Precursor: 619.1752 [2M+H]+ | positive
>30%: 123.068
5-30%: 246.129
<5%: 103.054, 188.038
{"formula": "C15H16FNO3S", "smiles": "CC(c1ccccc1F)S(=O)(=O)Cc1ccn(C)c(=O)c1", "instrument": "Bruker timsTOF Pro 2", "collision_energy": "60 eV", "ccs": "229.1"}
